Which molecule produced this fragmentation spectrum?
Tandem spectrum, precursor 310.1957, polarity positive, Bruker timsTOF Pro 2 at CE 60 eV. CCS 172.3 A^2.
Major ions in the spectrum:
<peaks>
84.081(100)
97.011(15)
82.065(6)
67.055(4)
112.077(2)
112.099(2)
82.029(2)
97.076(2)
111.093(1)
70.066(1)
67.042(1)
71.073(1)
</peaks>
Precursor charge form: [M+H]+
Chemical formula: C16H27N3OS
Translate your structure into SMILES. CC(CNC(=O)N1CCCC(N(C)C)C1)Cc1cccs1
Any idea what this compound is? 3-(dimethylamino)-N-[2-methyl-3-(thiophen-2-yl)propyl]piperidine-1-carboxamide
